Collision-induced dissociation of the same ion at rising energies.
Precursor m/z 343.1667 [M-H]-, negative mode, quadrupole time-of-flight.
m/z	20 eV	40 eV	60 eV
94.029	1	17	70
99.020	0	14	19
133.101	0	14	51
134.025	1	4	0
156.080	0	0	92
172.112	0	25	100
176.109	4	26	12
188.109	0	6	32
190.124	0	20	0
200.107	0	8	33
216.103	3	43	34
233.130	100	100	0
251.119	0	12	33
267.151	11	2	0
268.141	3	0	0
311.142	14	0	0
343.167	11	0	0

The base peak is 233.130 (C13H17N2O2-) when the collision energy is low and 172.112 (C12H14N-) when it is high.
Q: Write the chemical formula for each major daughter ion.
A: 311.142 C18H19N2O3-; 267.151 C17H19N2O-; 251.119 C16H15N2O-; 233.130 C13H17N2O2-; 216.103 C13H14NO2-; 200.107 C13H14NO-; 190.124 C12H16NO-; 188.109 C12H14NO-
Q: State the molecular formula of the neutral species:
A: C19H24N2O4
Q: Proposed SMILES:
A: C#CCC(NC(=O)CNC(=O)c1ccc(C(C)(C)C)cc1)C(=O)OC
